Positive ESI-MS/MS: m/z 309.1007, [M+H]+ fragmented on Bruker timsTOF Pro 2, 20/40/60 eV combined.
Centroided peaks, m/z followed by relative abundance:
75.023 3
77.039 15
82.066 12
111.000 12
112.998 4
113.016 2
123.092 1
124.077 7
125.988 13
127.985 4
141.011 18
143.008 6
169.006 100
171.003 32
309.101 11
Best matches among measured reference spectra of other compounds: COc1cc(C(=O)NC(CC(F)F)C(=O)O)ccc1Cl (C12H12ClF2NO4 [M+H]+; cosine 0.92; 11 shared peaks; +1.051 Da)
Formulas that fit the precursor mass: C15H17ClN2O3 (+2.1 ppm), C13H21FO3S2 (+5.9 ppm), C11H21N2O4PS (-8.2 ppm); 55 CHNOPSFCl formulas within 10 ppm
What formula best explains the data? C15H17ClN2O3
Fragment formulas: 169.006 C8H6ClO2+, 141.011 C7H6ClO+, 125.988 C6H3ClO+, 124.077 C7H10NO+, 111.000 C6H4Cl+, 82.066 C5H8N+, 77.039 C6H5+
Inferred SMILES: COc1cc(C(=O)NCCc2c(C)noc2C)ccc1Cl
